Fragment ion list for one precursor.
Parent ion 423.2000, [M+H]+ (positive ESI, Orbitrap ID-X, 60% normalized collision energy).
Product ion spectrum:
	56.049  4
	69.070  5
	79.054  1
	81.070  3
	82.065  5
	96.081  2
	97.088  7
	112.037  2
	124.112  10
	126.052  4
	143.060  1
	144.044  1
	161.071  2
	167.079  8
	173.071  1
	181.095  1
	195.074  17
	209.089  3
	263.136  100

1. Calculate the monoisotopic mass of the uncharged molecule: 422.1930
2. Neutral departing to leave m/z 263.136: C9H8N2O
3. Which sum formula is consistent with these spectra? C21H25F3N4O2
4. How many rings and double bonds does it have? 10
5. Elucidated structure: Cc1nc2ccccc2c(=O)n1CC1CCN(C2CCN(CC(F)(F)F)C2=O)CC1
